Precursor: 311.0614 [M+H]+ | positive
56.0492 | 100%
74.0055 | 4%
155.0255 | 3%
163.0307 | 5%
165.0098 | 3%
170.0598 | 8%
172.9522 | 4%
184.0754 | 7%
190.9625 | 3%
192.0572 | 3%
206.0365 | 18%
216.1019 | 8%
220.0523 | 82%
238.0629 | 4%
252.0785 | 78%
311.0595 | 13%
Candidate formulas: C14H15ClN2O2S (-0.5 ppm), C11H19Cl2F3S (+1.5 ppm), C10H13F3N4S2 (+2.4 ppm), C9H15ClF4N2OS (+3.7 ppm), C13H4F2N8 (+4.6 ppm); 42 CHNOPSFCl formulas within 5 ppm. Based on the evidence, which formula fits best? C14H15ClN2O2S. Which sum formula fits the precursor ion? C14H16ClN2O2S+. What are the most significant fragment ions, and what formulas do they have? 252.0785 C13H15ClNO2+, 220.0523 C12H11ClNO+, 216.1019 C13H14NO2+, 206.0365 C11H9ClNO+, 170.0598 C11H8NO+. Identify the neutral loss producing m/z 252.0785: CHNS. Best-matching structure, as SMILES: N1C(=S)N(C)C(C)=C(C(=O)OC)C1c1ccccc1Cl. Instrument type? Orbitrap ID-X. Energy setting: NCE 30.
